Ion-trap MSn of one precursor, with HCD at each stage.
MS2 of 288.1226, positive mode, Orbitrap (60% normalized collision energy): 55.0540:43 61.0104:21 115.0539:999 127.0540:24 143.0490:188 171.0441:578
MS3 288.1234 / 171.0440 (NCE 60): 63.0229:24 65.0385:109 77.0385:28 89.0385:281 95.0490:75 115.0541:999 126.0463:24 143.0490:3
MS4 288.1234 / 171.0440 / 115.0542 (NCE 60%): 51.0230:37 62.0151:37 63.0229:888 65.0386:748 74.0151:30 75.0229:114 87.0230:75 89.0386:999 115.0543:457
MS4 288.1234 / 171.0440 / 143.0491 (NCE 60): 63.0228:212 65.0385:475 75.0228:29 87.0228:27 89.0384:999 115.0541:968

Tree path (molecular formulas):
C16H18NO4+, minus C5H11NO2 gives C11H7O2+, minus C2O2 gives C9H7+
C16H18NO4+, minus C5H11NO2 gives C11H7O2+, minus CO gives C10H7O+
1. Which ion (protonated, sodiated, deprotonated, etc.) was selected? [M+H]+
2. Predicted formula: C16H17NO4
3. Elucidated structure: O=C(O)CCCCNC(=O)c1occc1-c1ccccc1
